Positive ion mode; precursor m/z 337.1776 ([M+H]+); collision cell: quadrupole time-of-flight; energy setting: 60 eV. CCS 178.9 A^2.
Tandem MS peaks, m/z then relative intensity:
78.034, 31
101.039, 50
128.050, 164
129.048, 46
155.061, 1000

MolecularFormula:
C18H20N6O
Structure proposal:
COC1CC(c2nncn2C)N(Cc2cn3ccccc3c2C#N)C1
